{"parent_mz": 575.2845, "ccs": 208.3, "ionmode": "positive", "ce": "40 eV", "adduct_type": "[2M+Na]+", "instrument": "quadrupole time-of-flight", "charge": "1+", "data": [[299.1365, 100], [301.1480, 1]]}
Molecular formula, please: C15H20N2O3
